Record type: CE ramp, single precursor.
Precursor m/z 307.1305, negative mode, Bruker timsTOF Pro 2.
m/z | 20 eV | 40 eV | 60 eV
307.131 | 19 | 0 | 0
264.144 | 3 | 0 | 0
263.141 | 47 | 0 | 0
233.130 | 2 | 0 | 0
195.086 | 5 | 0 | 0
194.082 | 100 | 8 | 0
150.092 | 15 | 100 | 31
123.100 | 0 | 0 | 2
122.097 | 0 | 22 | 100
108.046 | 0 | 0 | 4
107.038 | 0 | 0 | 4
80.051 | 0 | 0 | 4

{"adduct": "[M-H]-", "formula": "C15H20N2O5", "smiles": "CC(C)Cc1cc(C(=O)N2CCOCC2C(=O)O)cc(O)n1"}
